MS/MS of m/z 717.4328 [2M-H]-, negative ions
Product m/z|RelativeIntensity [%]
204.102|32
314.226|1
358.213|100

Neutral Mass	359.2209
Formula	C20H29N3O3
Smiles	CN1CCCC1CCNC(=O)N1CCC(c2ccccc2C(=O)O)CC1
Instrument	Bruker timsTOF Pro 2
Collision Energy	40 eV
Ccs	267.6
